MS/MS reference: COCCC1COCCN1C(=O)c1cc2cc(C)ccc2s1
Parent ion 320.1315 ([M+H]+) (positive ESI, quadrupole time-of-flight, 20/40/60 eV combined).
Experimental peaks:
# mz | relative abundance [%]
103.0547 | 17
147.0266 | 28
175.0218 | 100
288.1061 | 17
320.1323 | 5
